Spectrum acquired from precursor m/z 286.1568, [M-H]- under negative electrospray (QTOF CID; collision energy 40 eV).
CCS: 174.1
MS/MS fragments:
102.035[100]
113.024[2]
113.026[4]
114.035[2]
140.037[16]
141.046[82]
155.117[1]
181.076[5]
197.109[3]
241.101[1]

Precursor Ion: C16H20N3O2-
Fragments: 197.109 C13H13N2-, 181.076 C12H9N2-, 141.046 C9H5N2-, 140.037 C9H4N2-, 113.026 C8H3N-, 102.035 C7H4N-
Formula: C16H21N3O2
Smiles: CC(C)CC(NC(=O)c1ccc(C#N)cc1)C(=O)N(C)C
